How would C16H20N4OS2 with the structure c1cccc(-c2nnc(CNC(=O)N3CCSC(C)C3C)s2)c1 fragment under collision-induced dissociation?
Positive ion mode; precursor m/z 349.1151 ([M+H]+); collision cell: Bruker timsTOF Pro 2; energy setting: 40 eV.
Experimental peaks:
87.026 (0.31) [C4H7S+] 103.054 (0.10) 104.017 (0.09) [C3H6NOS+] 115.058 (0.28) [C6H11S+] 121.011 (0.69) 132.084 (0.16) [C6H14NS+] 175.033 (1.00) [C9H7N2S+] 218.039 (0.25) [C10H8N3OS+]
Ion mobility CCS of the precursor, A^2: 186.4
